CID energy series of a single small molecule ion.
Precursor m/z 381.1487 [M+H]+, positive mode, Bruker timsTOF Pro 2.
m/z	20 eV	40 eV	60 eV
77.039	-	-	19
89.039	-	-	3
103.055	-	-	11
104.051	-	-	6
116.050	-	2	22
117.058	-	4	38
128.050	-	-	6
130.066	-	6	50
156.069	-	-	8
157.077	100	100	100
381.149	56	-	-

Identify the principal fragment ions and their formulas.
157.077 C10H9N2+, 130.066 C9H8N+, 117.058 C8H7N+, 116.050 C8H6N+, 77.039 C6H5+
What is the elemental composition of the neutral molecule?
C21H21ClN4O
Which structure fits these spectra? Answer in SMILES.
O=C(c1ccc(Cl)cc1)N1CCN(Cc2ccn(-c3ccccc3)n2)CC1
